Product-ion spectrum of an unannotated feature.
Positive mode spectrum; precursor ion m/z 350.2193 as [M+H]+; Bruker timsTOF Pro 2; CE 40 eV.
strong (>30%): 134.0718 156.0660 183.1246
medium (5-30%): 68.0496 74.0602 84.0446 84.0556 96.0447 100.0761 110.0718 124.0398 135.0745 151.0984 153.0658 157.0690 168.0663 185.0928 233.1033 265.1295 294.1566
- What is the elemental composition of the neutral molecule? C17H27N5O3
- Proper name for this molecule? 1-tert-butyl-4-[(2S,4R)-4-methoxy-2-(3-methyl-1H-1,2,4-triazol-5-yl)pyrrolidine-1-carbonyl]pyrrolidin-2-one
- Output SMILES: COC1CC(c2nc(C)n[nH]2)N(C(=O)C2CC(=O)N(C(C)(C)C)C2)C1
